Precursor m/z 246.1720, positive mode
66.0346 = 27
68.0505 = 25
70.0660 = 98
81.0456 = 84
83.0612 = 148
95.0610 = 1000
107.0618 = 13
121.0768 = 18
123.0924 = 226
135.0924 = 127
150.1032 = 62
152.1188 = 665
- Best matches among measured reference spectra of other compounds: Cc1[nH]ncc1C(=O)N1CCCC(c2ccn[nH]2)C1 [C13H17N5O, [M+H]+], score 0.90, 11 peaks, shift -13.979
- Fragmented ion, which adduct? [M+H]+
- Formula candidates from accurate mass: C10H20FN5O (-1.9 ppm), C13H19N5 (+2.8 ppm), C12H23NO4 (+8.2 ppm); 4 CHNOPSFCl formulas within 10 ppm
- Write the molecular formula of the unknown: C13H19N5
- Identify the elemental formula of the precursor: C13H20N5+
- Which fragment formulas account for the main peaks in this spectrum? 152.1188 C8H14N3+; 135.0924 C8H11N2+; 123.0924 C7H11N2+; 95.0610 C5H7N2+; 83.0612 C4H7N2+
- Proposed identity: 1-[(3-methyl-1H-pyrazol-4-yl)methyl]-3-(1H-pyrazol-5-yl)piperidine
- Proposed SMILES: Cc1n[nH]cc1CN1CCCC(c2ccn[nH]2)C1
- Instrument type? Bruker timsTOF Pro 2
- Collision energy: 40 eV
- CCS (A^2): 157.2
